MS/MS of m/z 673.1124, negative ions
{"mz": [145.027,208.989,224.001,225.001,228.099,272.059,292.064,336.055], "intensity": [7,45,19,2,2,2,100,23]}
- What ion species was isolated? [2M-H]-
- What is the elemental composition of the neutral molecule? C13H14F3NO4S
- Exercise: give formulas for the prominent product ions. 208.989 C7H4F3O2S-, 145.027 C7H4F3-
- Exam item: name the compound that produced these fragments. 1-[3-(trifluoromethyl)benzenesulfonyl]piperidine-4-carboxylic acid
- Structure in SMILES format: O=C(O)C1CCN(S(=O)(=O)c2cccc(C(F)(F)F)c2)CC1
- Which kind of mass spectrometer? Bruker timsTOF Pro 2
- Energy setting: 60 eV
- CCS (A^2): 229.8
